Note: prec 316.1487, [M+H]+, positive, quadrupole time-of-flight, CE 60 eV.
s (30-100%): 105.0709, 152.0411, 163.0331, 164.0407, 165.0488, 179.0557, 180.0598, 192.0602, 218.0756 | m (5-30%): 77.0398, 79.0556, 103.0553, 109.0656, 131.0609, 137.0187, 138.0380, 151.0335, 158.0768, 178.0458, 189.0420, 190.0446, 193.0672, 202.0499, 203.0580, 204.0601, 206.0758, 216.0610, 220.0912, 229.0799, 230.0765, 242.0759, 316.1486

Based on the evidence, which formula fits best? C17H21N3OS. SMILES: COC1C2CC3CN(c4ncnc5sc(C)c(C)c45)C1C3C2.
